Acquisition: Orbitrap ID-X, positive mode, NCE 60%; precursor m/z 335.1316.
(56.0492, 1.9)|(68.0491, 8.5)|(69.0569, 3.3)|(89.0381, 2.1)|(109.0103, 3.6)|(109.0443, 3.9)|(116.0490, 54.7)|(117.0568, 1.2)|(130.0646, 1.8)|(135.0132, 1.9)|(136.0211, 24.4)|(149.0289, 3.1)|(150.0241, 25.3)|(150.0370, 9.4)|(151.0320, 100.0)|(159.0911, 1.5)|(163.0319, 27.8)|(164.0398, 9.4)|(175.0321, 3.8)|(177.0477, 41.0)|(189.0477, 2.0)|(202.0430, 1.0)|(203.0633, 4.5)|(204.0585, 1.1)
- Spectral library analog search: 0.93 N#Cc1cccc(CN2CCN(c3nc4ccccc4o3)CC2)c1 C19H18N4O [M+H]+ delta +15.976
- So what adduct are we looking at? [M+H]+
- Formula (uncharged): C19H18N4S
- Suggested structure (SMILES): N#Cc1ccc(CN2CCN(c3nc4ccccc4s3)CC2)cc1
- State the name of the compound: 4-{[4-(1,3-benzothiazol-2-yl)piperazin-1-yl]methyl}benzonitrile
